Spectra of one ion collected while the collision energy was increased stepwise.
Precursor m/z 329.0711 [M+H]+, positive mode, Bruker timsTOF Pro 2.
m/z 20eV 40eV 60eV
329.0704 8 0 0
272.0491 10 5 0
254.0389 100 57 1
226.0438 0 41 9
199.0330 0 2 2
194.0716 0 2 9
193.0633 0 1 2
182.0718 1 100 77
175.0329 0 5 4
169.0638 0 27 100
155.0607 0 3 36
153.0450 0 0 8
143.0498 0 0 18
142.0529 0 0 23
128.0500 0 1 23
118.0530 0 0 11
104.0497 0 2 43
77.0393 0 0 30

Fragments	254.0389 C13H8N3OS+; 226.0438 C12H8N3S+; 128.0500 C9H6N+; 77.0393 C6H5+
Formula	C15H12N4O3S
Smiles	NC(=O)COC(=O)c1csc(-c2cnn(-c3ccccc3)c2)n1
